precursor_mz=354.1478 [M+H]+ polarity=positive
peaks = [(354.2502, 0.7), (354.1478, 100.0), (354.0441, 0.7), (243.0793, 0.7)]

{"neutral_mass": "353.1409", "formula": "C16H23N3O4S", "instrument": "Orbitrap ID-X", "collision_energy": "20% (normalized)"}
